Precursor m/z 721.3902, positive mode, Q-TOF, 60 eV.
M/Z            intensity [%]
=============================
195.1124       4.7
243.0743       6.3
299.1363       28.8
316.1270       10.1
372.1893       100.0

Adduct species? [2M+Na]+. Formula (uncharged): C18H27N3O4. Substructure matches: amide; alcohol; pyridine; piperidine. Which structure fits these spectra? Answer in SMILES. N(C)C(=O)CC1(O)CCCN(C(=O)c2cccnc2OCC(C)C)C1.
